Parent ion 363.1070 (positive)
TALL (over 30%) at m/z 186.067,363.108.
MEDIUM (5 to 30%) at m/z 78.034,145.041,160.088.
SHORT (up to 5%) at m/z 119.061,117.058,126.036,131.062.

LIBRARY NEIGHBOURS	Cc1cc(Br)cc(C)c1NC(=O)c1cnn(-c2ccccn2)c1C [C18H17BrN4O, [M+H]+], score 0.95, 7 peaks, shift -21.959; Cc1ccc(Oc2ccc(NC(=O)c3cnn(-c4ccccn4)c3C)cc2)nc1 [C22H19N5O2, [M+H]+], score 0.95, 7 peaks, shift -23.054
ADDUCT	[M+H]+
FORMULA	C17H13F3N4O2
GROUPS	amide; benzene ring; pyridine; pyrazole; aryl fluoride
SMILES	c1(-n2ncc(C(=O)Nc3ccc(OC(F)F)c(F)c3)c2C)ccccn1
INSTRUMENT	Bruker timsTOF Pro 2
COLLISION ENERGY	20/40/60 eV combined
CCS	186.5
